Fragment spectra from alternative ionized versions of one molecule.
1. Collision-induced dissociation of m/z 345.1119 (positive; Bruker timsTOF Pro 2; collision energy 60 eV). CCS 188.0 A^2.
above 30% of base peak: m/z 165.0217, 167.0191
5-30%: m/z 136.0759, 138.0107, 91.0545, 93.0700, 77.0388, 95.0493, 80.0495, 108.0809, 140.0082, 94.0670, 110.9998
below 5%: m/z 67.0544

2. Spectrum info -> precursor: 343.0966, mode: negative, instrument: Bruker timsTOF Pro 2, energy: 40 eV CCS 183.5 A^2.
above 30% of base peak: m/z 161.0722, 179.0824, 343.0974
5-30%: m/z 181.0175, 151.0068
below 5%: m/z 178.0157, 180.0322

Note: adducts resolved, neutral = 344.1046 from 345.1119 as [M+H]+, 344.1039 from 343.0966 as [M-H]-.
Question: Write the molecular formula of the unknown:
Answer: C17H17ClN4O2
Question: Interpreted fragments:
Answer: from the [M+H]+ precursor, 165.0217 C8H6ClN2+; 136.0759 C8H10NO+; 93.0700 C7H9+; 91.0545 C7H7+; 77.0388 C6H5+
Question: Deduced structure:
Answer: O=C1NC2(C(=O)NCc3nc4cc(Cl)ccc4[nH]3)CC3CC1C2C3
